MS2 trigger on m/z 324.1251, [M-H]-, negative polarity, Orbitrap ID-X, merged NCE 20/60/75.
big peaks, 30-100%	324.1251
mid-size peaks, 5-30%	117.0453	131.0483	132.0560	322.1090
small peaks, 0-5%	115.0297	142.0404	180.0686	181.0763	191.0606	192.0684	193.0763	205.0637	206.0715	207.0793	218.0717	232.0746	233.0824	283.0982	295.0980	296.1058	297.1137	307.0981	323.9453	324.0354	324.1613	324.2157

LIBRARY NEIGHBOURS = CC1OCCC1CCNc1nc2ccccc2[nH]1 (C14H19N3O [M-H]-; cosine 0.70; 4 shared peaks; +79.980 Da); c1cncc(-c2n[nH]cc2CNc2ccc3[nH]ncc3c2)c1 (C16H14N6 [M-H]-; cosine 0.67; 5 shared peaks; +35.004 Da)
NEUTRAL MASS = 325.1327
CANDIDATE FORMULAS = C12H16F5N5 (-0.6 ppm), C20H15N5 (-1.1 ppm), C17H21F2NOS (+3.6 ppm), C11H24ClN5O2S (-4.8 ppm); 22 CHNOPSFCl formulas within 5 ppm
FORMULA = C20H15N5
GROUPS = aniline nitrogen; benzene ring; imidazole
SMILES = c1cc(Nc2nc3ccccc3[nH]2)cc(-c2nc3ccccc3[nH]2)c1
